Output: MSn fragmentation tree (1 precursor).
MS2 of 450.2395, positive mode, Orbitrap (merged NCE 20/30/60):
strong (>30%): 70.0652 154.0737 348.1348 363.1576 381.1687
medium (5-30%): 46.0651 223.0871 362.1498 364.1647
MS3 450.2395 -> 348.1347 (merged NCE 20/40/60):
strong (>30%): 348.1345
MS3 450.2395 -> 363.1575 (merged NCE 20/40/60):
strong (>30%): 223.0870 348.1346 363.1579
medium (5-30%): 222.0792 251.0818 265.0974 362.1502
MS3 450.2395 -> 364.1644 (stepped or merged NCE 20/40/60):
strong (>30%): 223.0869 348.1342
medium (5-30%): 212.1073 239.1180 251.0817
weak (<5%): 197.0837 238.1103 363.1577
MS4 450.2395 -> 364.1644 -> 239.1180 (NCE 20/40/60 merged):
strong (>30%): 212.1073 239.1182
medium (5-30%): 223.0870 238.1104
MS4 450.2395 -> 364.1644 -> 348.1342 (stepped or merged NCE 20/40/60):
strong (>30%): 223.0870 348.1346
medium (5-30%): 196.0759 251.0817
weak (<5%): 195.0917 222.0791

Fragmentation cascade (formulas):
C26H32N3O4+ -(C6H14O)-> C20H18N3O3+
C26H32N3O4+ -(C5H10O)-> C21H22N3O3+ -(C6H7NO2)-> C15H15N2O+
C26H32N3O4+ -(C5H10O)-> C21H22N3O3+ -(CH4)-> C20H18N3O3+
What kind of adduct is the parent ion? [M+H]+
MolecularFormula: C26H31N3O4
Enter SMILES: CC1(C)C=Cc2ccc3c(c2O1)NC1(C(C)(C)C=C)N2C(=O)C4CCCN4C(=O)C2CC31O
